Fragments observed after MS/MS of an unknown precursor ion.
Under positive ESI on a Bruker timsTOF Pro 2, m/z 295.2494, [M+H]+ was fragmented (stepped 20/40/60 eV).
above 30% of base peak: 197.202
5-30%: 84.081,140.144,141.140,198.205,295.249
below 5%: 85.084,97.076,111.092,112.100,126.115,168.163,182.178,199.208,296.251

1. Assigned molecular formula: C16H30N4O
2. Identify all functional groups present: tertiary amine; piperazine
3. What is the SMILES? CCc1nnc(C(C)N2CCN(CCC(C)(C)C)CC2)o1
